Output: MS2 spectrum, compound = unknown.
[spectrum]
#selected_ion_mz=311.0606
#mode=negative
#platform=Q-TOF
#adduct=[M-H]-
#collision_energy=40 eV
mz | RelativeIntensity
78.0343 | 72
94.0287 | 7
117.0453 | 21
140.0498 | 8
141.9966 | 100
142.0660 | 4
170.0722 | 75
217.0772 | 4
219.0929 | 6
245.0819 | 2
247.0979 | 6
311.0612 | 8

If [M-H]- is correct, the neutral compound is 311.0606 + 1.0073 = 312.0679 Da.
Formula: C15H12N4O2S, -0.7 ppm, RDBE 12 (one of 70 candidates at 10 ppm).
Main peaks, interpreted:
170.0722 C10H8N3-, loss of C5H3NO2S
141.9966 C5H4NO2S-, loss of C10H7N3
78.0343 C5H4N-, loss of C10H7N3O2S
Structural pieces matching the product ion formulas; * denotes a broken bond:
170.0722 *Nc1ccc(-c2ccccc2)nn1
141.9966 *S(=O)(=O)c1cccnc1
78.0343 *c1cccnc1
Formula C15H12N4O2S - structure O=S(=O)(Nc1ccc(-c2ccccc2)nn1)c1cccnc1.
